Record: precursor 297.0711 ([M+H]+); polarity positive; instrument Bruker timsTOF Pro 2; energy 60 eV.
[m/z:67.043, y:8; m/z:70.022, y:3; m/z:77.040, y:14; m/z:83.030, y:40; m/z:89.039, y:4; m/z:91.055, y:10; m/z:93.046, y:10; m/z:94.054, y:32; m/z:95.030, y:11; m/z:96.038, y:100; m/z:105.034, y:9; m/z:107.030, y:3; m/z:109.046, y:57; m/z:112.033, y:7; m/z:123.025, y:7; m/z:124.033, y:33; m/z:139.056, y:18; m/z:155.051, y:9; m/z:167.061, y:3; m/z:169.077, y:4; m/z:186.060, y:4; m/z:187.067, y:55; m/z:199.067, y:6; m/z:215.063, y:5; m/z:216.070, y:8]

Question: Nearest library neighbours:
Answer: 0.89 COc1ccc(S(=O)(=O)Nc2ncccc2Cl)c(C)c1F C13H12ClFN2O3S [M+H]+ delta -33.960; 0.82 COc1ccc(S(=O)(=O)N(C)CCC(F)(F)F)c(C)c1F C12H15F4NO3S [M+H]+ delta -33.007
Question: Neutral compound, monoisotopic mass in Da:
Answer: 296.0631
Question: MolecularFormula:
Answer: C13H13FN2O3S
Question: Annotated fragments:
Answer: 139.056 C8H8FO+, 123.025 C7H4FO+, 109.046 C7H6F+, 107.030 C7H4F+, 96.038 C6H5F+, 95.030 C6H4F+, 89.039 C7H5+
Question: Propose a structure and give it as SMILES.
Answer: COc1ccc(S(=O)(=O)Nc2ccccn2)c(C)c1F
